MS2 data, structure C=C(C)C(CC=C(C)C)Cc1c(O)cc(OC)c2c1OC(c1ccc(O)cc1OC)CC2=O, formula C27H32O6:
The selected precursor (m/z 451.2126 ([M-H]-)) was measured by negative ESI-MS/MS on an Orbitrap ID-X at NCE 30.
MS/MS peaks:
+++, over 30%: [301.143 [C18H21O4-] 149.061 [C9H9O2-]]
++, 5 to 30%: [451.211 [C27H31O6-]]
+, up to 5%: [257.154 [C17H21O2-] 233.154 [C15H21O2-] 175.040 [C10H7O3-] 163.004 [C8H3O4-] 319.154 201.128 [C14H17O-] 134.037 [C8H6O2-]]
